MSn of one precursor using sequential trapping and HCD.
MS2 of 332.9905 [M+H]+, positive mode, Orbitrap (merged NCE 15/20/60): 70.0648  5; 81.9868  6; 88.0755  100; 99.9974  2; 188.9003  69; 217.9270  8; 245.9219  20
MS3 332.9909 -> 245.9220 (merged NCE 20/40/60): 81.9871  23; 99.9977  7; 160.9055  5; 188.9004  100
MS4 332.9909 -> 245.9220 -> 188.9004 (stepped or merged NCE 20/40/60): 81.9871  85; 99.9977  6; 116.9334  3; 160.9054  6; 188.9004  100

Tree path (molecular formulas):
C11H14BrN2O3S+ -(C4H9NO)-> C7H5BrNO2S+ -(C2H3NO)-> C5H2BrOS+
{"formula": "C11H13BrN2O3S", "smiles": "O=C(NCC(=O)N1CCOCC1)c1csc(Br)c1"}
